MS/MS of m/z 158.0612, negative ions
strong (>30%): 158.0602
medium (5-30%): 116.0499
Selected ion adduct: [M-H]-
Which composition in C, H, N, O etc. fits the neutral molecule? C10H9NO
Peak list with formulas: 116.0499 C8H6N-
Molecule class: Organoheterocyclic compounds > Indoles and derivatives
What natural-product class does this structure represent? Alkaloids; Tryptophan alkaloids
Which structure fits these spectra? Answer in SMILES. CC(=O)c1c[nH]c2ccccc12
Exam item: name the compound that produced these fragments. 3-Acetylindole
In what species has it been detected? Strychnos cathayensis
MS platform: Orbitrap ID-X
Collision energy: NCE 20
